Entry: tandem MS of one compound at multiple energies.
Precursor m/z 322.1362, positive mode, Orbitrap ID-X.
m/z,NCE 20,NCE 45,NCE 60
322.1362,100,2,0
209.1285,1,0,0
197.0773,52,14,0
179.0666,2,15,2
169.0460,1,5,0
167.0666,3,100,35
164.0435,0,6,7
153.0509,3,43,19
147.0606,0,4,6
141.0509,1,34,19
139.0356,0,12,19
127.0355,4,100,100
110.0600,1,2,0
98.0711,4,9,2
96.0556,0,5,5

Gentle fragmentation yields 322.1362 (C16H18F2N3O2+) as the main ion, while stronger fragmentation makes 127.0355 (C7H5F2+) the main ion.
1. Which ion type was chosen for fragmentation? [M+H]+
2. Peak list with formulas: 197.0773 C11H11F2O+, 179.0666 C11H9F2+, 167.0666 C10H9F2+, 153.0509 C9H7F2+, 141.0509 C8H7F2+, 139.0356 C8H5F2+, 127.0355 C7H5F2+
3. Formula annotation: C16H17F2N3O2
4. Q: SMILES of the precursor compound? Cn1cc(NC(=O)C2(c3ccc(F)cc3F)CCOCC2)cn1
